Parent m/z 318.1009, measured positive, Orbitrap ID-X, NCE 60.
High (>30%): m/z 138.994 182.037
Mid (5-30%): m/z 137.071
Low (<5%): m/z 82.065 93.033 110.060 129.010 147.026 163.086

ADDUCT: [M+H]+
FORMULA: C16H16ClN3O2
RDBE: 10
GROUPS: amide, benzene ring, pyrimidine, aryl chloride
SMILES: O=C(NCCn1cnc(C2CC2)cc1=O)c1ccc(Cl)cc1
